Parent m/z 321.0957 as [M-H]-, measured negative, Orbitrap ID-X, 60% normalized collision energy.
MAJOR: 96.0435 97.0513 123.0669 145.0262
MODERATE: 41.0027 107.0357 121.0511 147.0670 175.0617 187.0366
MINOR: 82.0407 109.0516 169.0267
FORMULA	C15H13F3N4O
SMILES	Cc1nc(NCc2ccc(-c3cccc(C(F)(F)F)c3)o2)n[nH]1
